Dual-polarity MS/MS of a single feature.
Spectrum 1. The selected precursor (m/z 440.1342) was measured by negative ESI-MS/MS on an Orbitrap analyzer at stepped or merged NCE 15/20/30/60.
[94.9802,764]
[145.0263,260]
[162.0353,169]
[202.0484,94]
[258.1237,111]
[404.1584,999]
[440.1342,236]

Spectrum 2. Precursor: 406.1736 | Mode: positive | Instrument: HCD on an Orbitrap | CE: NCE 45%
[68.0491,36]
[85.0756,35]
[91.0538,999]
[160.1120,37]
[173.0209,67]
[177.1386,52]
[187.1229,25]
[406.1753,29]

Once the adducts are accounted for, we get 405.1648 from 440.1342 as [M+Cl]-, 405.1663 from 406.1736 as [M+H]+.
- Provide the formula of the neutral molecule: C21H22F3N3O2
- Formula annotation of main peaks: from the [M+Cl]- precursor, 404.1584 C21H21F3N3O2-; 202.0484 C9H7F3NO-; 145.0263 C7H4F3-
- Annotated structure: c1cccc(CN2CCC(NC(=O)CNC(=O)c3cccc(C(F)(F)F)c3)C2)c1
